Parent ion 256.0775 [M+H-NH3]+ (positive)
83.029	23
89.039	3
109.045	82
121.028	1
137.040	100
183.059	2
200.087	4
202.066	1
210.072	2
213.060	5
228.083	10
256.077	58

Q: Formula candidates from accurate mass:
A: C8H13FN8S (-0.1 ppm), C15H13FN2O2 (+2.5 ppm), C7H18ClFN6S (-6.8 ppm), C10H22ClO4P (+8.6 ppm), C10H16N4O3S (+9.0 ppm); 30 CHNOPSFCl formulas within 10 ppm
Q: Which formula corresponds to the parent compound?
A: C15H13FN2O2
Q: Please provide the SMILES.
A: Cc1c(F)cccc1C(=O)Nc1cccc(C(N)=O)c1
Q: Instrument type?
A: Bruker timsTOF Pro 2
Q: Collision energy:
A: 20/40/60 eV combined
Q: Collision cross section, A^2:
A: 159.1
